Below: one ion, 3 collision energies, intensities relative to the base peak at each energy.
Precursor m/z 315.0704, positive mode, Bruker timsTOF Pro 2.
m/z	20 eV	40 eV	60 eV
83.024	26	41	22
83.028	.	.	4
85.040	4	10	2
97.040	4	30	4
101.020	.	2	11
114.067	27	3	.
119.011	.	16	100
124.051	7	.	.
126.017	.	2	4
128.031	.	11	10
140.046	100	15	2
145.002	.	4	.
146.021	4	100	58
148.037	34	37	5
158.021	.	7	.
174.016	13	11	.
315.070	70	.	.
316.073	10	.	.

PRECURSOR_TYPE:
[M+H]+
Best-fit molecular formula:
C12H9F3N4O3
Structure, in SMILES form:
C(NC(=O)C(=O)Nc1cc(F)c(F)cc1F)c1nc(C)no1
